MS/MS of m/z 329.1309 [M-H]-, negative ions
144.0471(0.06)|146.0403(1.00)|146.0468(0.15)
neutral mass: 330.1380
candidate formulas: C18H19FN2O3 (+0.6 ppm), C13H20ClFN6O (+3.2 ppm), C13H19F5N2O2 (+4.6 ppm); 58 CHNOPSFCl formulas within 10 ppm
formula: C18H19FN2O3
fragments: 146.0403 C9H5FN-
smiles: O=C(O)CC1(NC(=O)c2ccc(F)c3ccncc23)CCCCC1
instrument: Bruker timsTOF Pro 2
collision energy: 60 eV
ccs: 180.6
